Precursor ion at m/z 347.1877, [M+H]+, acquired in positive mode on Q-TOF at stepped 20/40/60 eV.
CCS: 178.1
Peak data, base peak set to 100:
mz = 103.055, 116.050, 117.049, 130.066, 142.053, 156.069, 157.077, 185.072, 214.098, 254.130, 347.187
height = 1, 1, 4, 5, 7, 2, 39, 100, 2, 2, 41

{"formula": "C21H22N4O", "smiles": "Cc1nc2ccc(C(=O)N3CCC(Nc4ccccc4)C3)cc2nc1C"}
